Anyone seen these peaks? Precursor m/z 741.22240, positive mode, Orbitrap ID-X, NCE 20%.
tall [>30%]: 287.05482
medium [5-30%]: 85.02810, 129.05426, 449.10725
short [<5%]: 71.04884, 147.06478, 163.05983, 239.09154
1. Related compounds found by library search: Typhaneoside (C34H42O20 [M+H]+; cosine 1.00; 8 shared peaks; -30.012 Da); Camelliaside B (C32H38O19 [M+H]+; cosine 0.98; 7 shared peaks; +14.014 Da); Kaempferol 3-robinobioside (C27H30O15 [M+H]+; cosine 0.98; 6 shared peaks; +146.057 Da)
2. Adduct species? [M+H]+
3. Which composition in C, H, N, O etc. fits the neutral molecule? C33H40O19
4. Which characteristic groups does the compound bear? phenol, alcohol, glycoside, benzene ring
5. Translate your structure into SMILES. CC1OC(OCC2OC(Oc3c(-c4ccc(O)cc4)oc4cc(O)cc(O)c4c3=O)C(OC3OC(C)C(O)C(O)C3O)C(O)C2O)C(O)C(O)C1O
6. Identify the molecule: Clitorin
7. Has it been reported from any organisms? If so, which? Lysimachia nummularia, Lysimachia fortunei and others
